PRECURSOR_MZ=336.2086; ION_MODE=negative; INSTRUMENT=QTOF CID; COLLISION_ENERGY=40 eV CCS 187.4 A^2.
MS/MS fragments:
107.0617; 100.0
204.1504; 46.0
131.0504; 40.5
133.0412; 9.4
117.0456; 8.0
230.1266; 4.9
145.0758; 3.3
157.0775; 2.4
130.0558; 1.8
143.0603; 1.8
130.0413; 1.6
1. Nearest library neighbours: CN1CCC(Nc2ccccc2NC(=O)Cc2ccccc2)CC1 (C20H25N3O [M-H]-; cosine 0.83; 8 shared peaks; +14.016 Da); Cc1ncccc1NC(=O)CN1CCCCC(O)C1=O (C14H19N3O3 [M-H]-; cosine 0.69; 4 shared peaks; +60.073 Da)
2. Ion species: [M-H]-
3. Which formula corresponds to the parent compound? C21H27N3O
4. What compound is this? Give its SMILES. Cc1ccc(CC(=O)Nc2ccccc2NC2CCN(C)CC2)cc1
